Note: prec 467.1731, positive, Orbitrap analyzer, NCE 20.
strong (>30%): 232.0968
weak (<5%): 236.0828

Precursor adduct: [M+H]+
Exact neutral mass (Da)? 466.1652
Which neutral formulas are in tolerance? C17H28F6N4S2 (-0.3 ppm), C24H23FN4O5 (+1.2 ppm), C17H26ClF3N8S (+3.5 ppm), C16H34Cl2FN4O4P (-4.4 ppm); 142 CHNOPSFCl formulas within 5 ppm
Molecular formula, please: C24H23FN4O5
Proposed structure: COc1cccc(-c2nc(COC(=O)c3nnn(-c4ccc(C)c(F)c4)c3C)c(C)o2)c1OC
